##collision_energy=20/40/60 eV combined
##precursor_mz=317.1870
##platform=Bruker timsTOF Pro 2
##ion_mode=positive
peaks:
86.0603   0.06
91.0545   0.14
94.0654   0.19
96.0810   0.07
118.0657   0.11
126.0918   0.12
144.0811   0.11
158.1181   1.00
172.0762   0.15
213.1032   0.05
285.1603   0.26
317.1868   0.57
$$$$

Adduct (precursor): [M+H]+
Anyone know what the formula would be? C18H24N2O3
Sum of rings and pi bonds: 8
Candidate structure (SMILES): COCC1CC(OC)CN1Cc1cc(-c2ccc(C)cc2)no1
